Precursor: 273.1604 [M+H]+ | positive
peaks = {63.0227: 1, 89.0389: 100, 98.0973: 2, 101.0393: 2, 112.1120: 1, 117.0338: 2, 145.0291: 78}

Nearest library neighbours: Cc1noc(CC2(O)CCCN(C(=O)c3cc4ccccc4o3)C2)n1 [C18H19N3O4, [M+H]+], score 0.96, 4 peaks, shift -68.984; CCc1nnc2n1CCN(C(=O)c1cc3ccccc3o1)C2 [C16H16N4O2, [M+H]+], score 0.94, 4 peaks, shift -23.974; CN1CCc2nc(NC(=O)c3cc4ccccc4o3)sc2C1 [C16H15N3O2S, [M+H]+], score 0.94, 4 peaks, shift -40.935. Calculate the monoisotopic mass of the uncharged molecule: 272.1525. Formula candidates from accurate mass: C9H20N8S (-0.1 ppm), C13H21FN2O3 (-1.8 ppm), C16H20N2O2 (+2.4 ppm), C9H17FN8O (+8.0 ppm); 13 CHNOPSFCl formulas within 10 ppm. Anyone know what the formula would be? C16H20N2O2. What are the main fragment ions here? 145.0291 C9H5O2+; 89.0389 C7H5+. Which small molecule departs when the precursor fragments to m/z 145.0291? C7H16N2. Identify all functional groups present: amide, tertiary amine, benzene ring, pyrrolidine, furan. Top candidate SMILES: CC(CNC(=O)c1cc2ccccc2o1)N1CCCC1. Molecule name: N-[2-(pyrrolidin-1-yl)propyl]-1-benzofuran-2-carboxamide. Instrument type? Bruker timsTOF Pro 2. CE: 60 eV. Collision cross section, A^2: 166.8.
